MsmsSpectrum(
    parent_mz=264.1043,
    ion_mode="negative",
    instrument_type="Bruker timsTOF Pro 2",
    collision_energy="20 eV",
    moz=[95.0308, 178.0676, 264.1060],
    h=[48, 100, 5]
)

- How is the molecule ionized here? [M-H]-
- Neutral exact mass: 265.1114
- what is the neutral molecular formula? C14H16FNO3
- Formula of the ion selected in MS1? C14H15FNO3-
- Elucidated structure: CC(CN(C(=O)c1ccccc1F)C1CC1)C(=O)O
